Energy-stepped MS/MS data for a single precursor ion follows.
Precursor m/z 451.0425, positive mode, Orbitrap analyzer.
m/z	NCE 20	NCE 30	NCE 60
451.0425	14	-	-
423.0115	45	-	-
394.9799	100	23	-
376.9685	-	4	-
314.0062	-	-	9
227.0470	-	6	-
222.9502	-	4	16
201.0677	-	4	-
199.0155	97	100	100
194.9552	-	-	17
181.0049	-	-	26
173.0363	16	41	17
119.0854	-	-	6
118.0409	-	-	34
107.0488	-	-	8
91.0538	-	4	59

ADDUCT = [M+H]+
FRAGMENTS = 423.0115 C17H17BrN2O4P+; 394.9799 C15H13BrN2O4P+; 222.9502 C8H4BrN2O+; 194.9552 C7H4BrN2+; 91.0538 C7H7+
FORMULA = C19H20BrN2O4P
SMILES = CCOP(=O)(Cc1ccc(C(=O)Nc2ccc(Br)cc2C#N)cc1)OCC
NAME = Ibrolipim
